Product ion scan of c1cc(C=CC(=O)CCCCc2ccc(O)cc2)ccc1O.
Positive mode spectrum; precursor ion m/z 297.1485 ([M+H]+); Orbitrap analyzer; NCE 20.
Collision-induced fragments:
107.049 = 89.8; 121.028 = 25.2; 123.044 = 27.5; 133.065 = 69.3; 147.044 = 6.9; 149.097 = 2.9; 159.081 = 100.0; 161.096 = 4.3;
173.096 = 5.2; 175.112 = 5.7; 177.091 = 14.1; 185.096 = 9.9; 191.107 = 6.4; 199.076 = 2.6; 203.107 = 20.1; 279.139 = 3.9;
297.150 = 33.6
